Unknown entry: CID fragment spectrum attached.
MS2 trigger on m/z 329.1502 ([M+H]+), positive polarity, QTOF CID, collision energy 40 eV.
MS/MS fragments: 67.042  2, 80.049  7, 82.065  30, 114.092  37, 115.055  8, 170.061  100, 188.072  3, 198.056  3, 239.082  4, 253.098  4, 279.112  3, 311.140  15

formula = C18H20N2O4
name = [(2S,4S)-4-methoxy-1-(4-phenoxypyridine-2-carbonyl)pyrrolidin-2-yl]methanol
smiles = COC1CC(CO)N(C(=O)c2cc(Oc3ccccc3)ccn2)C1
